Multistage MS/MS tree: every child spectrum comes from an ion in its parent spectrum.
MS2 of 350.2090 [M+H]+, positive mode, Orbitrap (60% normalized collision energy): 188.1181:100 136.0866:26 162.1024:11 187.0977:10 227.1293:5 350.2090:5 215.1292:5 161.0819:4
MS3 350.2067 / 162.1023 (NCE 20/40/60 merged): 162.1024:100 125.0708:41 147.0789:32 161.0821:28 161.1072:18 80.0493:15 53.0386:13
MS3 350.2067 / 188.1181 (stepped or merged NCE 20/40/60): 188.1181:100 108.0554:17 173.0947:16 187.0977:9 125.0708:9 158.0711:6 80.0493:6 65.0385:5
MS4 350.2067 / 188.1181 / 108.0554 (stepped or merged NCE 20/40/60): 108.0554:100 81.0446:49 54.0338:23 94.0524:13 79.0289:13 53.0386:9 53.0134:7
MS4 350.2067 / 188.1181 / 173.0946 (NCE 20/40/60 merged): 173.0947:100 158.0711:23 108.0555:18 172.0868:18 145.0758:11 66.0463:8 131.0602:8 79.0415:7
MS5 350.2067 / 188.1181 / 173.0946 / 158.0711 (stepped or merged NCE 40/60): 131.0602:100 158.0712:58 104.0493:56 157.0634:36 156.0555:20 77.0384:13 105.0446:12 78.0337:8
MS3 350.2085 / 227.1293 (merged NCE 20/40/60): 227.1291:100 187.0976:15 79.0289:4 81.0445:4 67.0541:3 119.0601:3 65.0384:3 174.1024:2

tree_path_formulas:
C19H24N7+, minus C10H12N4 gives C9H12N3+
C19H24N7+, minus C8H10N4 gives C11H14N3+, minus C6H8 gives C5H6N3+
C19H24N7+, minus C8H10N4 gives C11H14N3+, minus CH3 gives C10H11N3+, minus CH3 gives C9H8N3+
C19H24N7+, minus C6H9N3 gives C13H15N4+
{"formula": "C19H23N7", "smiles": "CCc1cnc(N2CCC(c3nnc4ccc(C5CC5)nn34)CC2)nc1"}
